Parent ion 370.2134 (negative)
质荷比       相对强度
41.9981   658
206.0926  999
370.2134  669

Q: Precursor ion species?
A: [M-H]-
Q: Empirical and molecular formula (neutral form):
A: C21H29N3O3
Q: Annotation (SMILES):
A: C1(Cn2cccn2)CC(O)C(NC(=O)Cc2ccccc2COC(C)C)C1
Q: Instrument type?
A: Orbitrap ID-X
Q: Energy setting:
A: NCE 20
